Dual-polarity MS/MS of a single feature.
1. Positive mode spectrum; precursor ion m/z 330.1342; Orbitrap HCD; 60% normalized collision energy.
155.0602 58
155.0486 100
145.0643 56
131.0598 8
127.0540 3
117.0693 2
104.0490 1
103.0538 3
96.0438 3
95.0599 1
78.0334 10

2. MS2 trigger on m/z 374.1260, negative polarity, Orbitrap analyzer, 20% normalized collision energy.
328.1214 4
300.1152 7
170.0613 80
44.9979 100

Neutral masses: 329.1269 from 330.1342 as [M+H]+, 329.1278 from 374.1260 as [M+HCOO]-.
1. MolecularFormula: C19H15N5O
2. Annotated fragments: from the [M+HCOO]- precursor, 328.1214 C19H14N5O-, 170.0613 C11H8NO-
3. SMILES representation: O=C(NCc1cn(-c2cccnc2)nn1)c1cccc2ccccc12
